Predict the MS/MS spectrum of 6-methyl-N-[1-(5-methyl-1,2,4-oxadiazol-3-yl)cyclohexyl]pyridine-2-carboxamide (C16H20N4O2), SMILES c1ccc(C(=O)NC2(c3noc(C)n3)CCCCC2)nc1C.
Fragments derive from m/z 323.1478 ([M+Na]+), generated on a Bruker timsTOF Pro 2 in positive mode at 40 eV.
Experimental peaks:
strong [30-100%]: 92.050, 199.123
medium [5-30%]: 94.066, 110.060, 120.045, 199.142, 200.131, 217.135, 239.117
weak [0-5%]: 81.072, 120.055, 124.075, 189.139, 200.106, 323.153
